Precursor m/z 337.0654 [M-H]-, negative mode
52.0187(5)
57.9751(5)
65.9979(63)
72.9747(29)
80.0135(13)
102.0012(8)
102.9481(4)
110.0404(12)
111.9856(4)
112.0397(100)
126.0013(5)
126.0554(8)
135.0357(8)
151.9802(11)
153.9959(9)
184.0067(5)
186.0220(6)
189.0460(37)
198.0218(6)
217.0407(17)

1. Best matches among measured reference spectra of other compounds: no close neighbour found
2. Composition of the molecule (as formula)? C15H15FN2O4S
3. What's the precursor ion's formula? C15H14FN2O4S-
4. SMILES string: c1(F)cccc(NC(=O)CN2C(=O)CSC2=CC(=O)OCC)c1
5. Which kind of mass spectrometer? Orbitrap ID-X
6. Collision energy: 60% (normalized)
